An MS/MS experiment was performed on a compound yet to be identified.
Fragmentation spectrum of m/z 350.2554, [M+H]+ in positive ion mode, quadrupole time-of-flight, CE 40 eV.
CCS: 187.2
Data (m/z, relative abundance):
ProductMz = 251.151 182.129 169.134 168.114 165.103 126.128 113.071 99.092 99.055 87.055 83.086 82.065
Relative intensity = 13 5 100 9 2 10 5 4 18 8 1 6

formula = C18H31N5O2
smiles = Cc1cc(CN2CCN(C(=O)NCCN3CCCC(C)C3)CC2)no1
